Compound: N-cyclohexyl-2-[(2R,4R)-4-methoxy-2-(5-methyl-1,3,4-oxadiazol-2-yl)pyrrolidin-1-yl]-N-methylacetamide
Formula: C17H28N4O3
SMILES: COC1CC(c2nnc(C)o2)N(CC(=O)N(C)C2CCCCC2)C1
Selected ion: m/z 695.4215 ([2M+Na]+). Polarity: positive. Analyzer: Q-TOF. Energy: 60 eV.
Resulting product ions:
{'139.087','4' '253.190','21' '359.205','100'}
